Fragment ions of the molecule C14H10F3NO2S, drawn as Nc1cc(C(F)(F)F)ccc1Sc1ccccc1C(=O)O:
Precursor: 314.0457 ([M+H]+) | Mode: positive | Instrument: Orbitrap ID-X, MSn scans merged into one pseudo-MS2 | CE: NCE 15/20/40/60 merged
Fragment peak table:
#1 296.0352/100
#2 153.0003/25
#3 276.0291/21
#4 199.0449/14
#5 162.0525/12
#6 217.9883/11
#7 97.0105/8
#8 227.0401/6
#9 53.0385/6
#10 314.0447/6
#11 248.0340/5
#12 93.0572/5
